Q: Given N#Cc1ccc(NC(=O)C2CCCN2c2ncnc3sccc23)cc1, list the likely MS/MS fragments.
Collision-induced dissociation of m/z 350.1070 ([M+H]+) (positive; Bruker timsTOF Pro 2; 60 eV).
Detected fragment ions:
108.999=76
123.014=90
124.010=80
135.002=110 <C6H3N2S+>
136.009=413 <C6H4N2S+>
150.026=645
164.029=62 <C7H6N3S+>
175.033=76 <C9H7N2S+>
176.028=1000 <C8H6N3S+>
177.036=425
187.033=39 <C10H7N2S+>
204.060=161 <C10H10N3S+>
Collision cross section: 189.6
